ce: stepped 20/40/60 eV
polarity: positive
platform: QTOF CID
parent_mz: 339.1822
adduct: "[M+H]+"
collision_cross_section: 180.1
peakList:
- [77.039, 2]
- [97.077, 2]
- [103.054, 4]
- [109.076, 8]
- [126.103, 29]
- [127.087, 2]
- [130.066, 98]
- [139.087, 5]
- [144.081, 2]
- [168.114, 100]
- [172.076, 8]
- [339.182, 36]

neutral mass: 338.1743
precursor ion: C19H23N4O2+
formula: C19H22N4O2
rdbe: 11
groups: amide, benzene ring, indole, piperidine
smiles: Cc1nc(C2CCCN(C(=O)CCc3c[nH]c4ccccc34)C2)no1
